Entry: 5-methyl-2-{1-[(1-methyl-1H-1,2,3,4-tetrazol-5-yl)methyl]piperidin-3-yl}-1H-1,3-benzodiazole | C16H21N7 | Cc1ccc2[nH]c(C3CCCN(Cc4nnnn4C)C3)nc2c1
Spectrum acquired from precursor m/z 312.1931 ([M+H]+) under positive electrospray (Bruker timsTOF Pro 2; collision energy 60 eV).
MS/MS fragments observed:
77.0384 3
79.0541 5
96.0809 6
106.0653 16
133.0764 4
144.0683 3
145.0762 4
159.0922 100
170.0842 6
171.0900 3
183.0921 5
185.1079 10
Ion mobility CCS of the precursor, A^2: 173.4
